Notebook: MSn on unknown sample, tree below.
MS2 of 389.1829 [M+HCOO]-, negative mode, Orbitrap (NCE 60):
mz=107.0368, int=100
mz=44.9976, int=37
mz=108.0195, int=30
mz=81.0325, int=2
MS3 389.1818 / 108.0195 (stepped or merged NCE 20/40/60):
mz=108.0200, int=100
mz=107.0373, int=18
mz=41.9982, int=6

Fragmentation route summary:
C19H25N4O5-, minus C15H23NO4 gives C4H2N3O-
Q: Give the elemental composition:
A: C18H24N4O3
Q: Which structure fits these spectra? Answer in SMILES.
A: CCCCOc1ccc(NC(=O)Nc2cnn(C3CCOC3)c2)cc1
